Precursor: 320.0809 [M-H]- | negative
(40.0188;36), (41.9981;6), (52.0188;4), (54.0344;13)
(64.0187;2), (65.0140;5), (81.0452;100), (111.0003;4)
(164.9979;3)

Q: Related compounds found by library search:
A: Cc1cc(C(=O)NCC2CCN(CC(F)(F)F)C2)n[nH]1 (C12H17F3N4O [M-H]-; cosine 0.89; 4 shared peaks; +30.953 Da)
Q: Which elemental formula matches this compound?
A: C15H16ClN3O3
Q: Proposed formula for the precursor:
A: C15H15ClN3O3-
Q: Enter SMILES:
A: CCC(NC(=O)c1cc(C)[nH]n1)(C(=O)O)c1ccc(Cl)cc1
Q: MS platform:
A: Orbitrap ID-X
Q: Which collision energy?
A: 60% (normalized)
